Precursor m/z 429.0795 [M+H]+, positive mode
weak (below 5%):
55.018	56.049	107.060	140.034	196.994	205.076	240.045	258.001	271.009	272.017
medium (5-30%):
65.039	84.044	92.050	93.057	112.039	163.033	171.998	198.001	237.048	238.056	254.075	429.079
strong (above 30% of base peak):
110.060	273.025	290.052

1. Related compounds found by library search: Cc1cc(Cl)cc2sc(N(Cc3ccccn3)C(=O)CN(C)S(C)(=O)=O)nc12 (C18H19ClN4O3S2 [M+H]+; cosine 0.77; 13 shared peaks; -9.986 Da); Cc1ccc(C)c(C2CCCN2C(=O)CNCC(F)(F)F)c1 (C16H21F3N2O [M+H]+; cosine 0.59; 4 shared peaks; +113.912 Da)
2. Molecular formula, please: C20H17ClN4O3S
3. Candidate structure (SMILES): O=C(CN1C(=O)CCC1=O)N(Cc1ccccn1)c1nc2c(C)c(Cl)ccc2s1
4. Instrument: Orbitrap ID-X, MSn scans merged into one pseudo-MS2
5. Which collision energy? stepped or merged NCE 20/30/40/60
